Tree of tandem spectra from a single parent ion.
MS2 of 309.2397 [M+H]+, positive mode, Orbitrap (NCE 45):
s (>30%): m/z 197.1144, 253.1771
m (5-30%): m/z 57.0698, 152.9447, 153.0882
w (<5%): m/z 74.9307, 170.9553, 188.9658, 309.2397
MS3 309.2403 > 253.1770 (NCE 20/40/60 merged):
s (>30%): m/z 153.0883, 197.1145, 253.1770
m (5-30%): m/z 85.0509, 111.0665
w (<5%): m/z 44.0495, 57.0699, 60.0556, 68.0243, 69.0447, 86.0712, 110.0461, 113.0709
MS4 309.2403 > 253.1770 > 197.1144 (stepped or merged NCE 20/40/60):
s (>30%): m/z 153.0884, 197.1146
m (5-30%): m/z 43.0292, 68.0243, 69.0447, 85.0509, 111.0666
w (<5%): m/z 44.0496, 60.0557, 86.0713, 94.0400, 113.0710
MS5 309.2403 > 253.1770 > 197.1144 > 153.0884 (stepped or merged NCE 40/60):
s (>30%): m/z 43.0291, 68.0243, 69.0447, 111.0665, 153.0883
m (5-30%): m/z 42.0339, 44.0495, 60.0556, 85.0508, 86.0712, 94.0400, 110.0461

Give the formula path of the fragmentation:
C15H29N6O+ -(C4H8)-> C11H21N6O+ -(C4H8)-> C7H13N6O+ -(C2H4O)-> C5H9N6+
1. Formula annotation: C15H28N6O
2. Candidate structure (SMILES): CCC(C)Nc1nc(NC(C)(C)C)nc(N2CCOCC2)n1
